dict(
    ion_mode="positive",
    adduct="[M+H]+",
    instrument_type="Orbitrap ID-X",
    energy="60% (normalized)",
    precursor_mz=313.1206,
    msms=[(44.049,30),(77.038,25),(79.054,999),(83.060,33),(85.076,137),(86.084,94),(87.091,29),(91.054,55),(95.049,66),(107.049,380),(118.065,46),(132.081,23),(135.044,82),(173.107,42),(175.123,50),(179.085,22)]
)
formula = C14H20N2O4S
groups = carboxylic acid, tertiary amine, sulfonamide, benzene ring, piperazine
smiles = CCS(=O)(=O)N1CCN(C(C(=O)O)c2ccccc2)CC1
